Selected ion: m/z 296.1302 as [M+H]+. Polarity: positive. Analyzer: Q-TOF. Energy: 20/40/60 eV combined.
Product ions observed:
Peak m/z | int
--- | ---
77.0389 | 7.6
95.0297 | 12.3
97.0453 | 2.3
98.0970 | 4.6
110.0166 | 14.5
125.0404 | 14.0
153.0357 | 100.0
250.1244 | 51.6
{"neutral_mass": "295.1220", "precursor_ion": "C15H19FNO4+", "fragments": "250.1244 C14H17FNO2+; 153.0357 C8H6FO2+; 110.0166 C6H3FO+", "neutral_losses": "CH2O2 (formic acid (or H2O + CO)) to 250.1244", "diagnostic_ions": "77.0389 = phenyl", "formula": "C15H18FNO4", "rdbe": "7", "groups": "carboxylic acid; amide; methoxy; benzene ring; aryl fluoride", "smiles": "COc1cccc(C(=O)NC2(C(=O)O)CCCCC2)c1F"}
